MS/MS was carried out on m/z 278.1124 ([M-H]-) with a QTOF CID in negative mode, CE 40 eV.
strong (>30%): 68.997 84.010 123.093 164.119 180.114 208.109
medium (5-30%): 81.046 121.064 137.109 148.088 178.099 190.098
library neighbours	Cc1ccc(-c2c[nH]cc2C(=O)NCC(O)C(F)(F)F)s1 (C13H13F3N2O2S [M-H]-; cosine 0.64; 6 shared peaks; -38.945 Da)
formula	C11H16F3N3O2
groups	amide; alcohol; pyrazole; trifluoromethyl
smiles	CC(C)Cc1cc(C(=O)NCC(O)C(F)(F)F)[nH]n1
name	3-(2-methylpropyl)-N-(3,3,3-trifluoro-2-hydroxypropyl)-1H-pyrazole-5-carboxamide
